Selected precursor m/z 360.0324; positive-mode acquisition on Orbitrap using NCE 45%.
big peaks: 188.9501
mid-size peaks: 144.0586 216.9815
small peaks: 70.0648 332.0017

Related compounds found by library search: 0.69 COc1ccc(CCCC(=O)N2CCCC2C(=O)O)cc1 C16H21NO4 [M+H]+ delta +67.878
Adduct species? [M+H]+
Monoisotopic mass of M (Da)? 359.0262
State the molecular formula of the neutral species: C14H15Cl2N3O2S
Calculated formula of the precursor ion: C14H16Cl2N3O2S+
What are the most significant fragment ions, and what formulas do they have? 216.9815 C9H7Cl2O2+, 188.9501 C7H3Cl2O2+, 144.0586 C5H10N3S+
In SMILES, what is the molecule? CCOc1c(Cl)cc(C(=O)Nc2nnc(C(C)C)s2)cc1Cl
What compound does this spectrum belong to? 3,5-dichloro-4-ethoxy-N-(5-isopropyl-1,3,4-thiadiazol-2-yl)benzamide
